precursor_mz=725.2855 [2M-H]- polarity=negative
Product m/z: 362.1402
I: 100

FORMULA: C22H21NO4
INSTRUMENT: Bruker timsTOF Pro 2
COLLISION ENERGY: 20 eV
CCS: 267.0
